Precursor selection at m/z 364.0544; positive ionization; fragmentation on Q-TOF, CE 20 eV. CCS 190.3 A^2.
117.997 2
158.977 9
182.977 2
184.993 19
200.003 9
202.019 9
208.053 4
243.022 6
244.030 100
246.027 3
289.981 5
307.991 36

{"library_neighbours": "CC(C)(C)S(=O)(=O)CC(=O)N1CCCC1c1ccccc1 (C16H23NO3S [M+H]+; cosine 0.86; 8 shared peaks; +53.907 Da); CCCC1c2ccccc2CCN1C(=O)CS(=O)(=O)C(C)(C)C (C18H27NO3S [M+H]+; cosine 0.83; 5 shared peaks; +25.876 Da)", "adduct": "[M+H]+", "formula": "C15H19Cl2NO3S", "fragments": "307.991 C11H12Cl2NO3S+, 289.981 C11H10Cl2NO2S+, 244.030 C11H12Cl2NO+, 208.053 C11H11ClNO+, 202.019 C9H10Cl2N+, 200.003 C9H8Cl2N+, 184.993 C9H7Cl2+, 158.977 C7H5Cl2+", "neutral_losses": "C4H8 (butene) to 307.991", "rdbe": "6", "groups": "amide, sulfone, benzene ring, aryl chloride", "smiles": "CC(C)(C)S(=O)(=O)CC(=O)NC1CC1c1ccc(Cl)cc1Cl"}
